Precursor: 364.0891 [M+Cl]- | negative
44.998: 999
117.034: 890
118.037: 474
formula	C17H19N3O2S
precursor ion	C17H19ClN3O2S-
groups	alcohol, urea, benzene ring, indole, thiophene
smiles	Cn1cc(C(O)CNC(=O)NCc2cccs2)c2ccccc21
instrument	Orbitrap ID-X
collision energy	60% (normalized)
